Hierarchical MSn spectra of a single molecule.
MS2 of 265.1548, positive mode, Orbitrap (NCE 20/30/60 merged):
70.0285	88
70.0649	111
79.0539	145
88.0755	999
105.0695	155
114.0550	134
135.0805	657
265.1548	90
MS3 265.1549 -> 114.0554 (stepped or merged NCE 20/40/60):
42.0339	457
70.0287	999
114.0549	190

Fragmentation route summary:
C14H21N2O3+ -(C9H13NO)-> C5H8NO2+
How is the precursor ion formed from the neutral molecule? [M+H]+. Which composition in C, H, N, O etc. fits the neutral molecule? C14H20N2O3. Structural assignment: COc1cc(C)cc(CNC(=O)N2CCOCC2)c1.
